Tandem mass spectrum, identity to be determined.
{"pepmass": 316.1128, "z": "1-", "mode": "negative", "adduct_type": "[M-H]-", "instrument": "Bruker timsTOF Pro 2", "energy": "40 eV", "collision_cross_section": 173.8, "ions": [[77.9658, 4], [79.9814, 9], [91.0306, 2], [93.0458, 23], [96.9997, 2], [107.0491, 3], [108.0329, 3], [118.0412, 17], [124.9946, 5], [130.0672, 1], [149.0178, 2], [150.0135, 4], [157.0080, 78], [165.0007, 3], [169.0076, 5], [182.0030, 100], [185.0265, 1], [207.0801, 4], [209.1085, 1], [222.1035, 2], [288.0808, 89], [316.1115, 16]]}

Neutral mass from [M-H]-: 316.1128 + 1.0073 = 317.1201 Da.
49 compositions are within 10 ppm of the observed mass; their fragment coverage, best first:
C16H19N3O2S +0.9 ppm, 100%
C13H20FN3O3S -2.7 ppm, 100%
C11H22F2NO5P -0.9 ppm, 81%
C15H21ClFNO3 +2.1 ppm, 81%
Candidate C16H19N3O2S preferred (+0.9 ppm, RDBE 9); candidates such as C13H20FN3O3S achieve the same coverage only with more heteroatom kinds.
Explained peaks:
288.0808 C14H14N3O2S-, loss of ethylene (C2H4)
169.0076 C6H5N2O2S-, loss of C10H13N
157.0080 C5H5N2O2S-, loss of C11H13N
150.0135 C6H4N3S-, loss of C10H14O2
124.9946 C5H3NOS-, loss of C11H15N2O
93.0458 C5H5N2-, loss of C11H13NO2S
79.9814 H2NO2S-, loss of C16H16N2
77.9658 NO2S-, loss of C16H18N2
Portions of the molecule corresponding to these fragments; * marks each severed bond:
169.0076 *CNc1ncccc1S(*)(=O)=O
157.0080 *c1ncccc1S(N)(=O)=O
93.0458 *Nc1ncccc1*
79.9814 *S(N)(=O)=O
Assigned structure NS(=O)(=O)c1cccnc1NCC1(c2ccccc2)CCC1; molecular formula C16H19N3O2S.
Caveat: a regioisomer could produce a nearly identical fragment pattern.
